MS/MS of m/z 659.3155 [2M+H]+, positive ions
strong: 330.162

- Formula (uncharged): C18H20FN3O2
- MS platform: Bruker timsTOF Pro 2
- Which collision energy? 20 eV
- Collision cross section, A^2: 241.0
